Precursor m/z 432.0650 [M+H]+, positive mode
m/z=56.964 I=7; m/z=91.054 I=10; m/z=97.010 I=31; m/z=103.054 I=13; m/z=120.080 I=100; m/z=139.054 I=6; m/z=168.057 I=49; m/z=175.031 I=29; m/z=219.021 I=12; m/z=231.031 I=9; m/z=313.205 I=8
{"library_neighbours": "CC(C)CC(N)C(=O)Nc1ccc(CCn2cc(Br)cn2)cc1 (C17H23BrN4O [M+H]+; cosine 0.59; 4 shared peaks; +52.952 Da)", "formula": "C21H18ClNO5S", "precursor_ion": "C21H19ClNO5S+", "fragments": "175.031 C11H8Cl+, 139.054 C11H7+, 120.080 C8H10N+, 103.054 C8H7+, 97.010 C5H5S+, 91.054 C7H7+", "smiles": "O=C(O)C(Cc1ccccc1)NS(=O)(=O)c1ccc(Oc2ccccc2Cl)cc1", "instrument": "Orbitrap ID-X", "collision_energy": "NCE 60"}
